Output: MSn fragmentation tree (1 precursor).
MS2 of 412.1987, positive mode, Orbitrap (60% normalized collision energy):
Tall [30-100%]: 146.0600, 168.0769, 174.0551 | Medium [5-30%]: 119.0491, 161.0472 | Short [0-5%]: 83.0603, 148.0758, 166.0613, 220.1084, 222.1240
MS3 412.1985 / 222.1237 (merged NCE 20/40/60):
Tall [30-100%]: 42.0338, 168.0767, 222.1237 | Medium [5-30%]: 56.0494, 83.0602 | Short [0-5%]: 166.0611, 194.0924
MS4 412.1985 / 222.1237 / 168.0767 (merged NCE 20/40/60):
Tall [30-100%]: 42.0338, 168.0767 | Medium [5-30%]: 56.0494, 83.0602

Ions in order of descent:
C21H26N5O4+, minus C10H10N2O2 gives C11H16N3O2+, minus C4H6 gives C7H10N3O2+
{"adduct": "[M+H]+", "formula": "C21H25N5O4", "smiles": "COc1ccc2cc(C(=O)NC3CCN(c4cn(C)c(=O)n(C)c4=O)CC3)[nH]c2c1"}
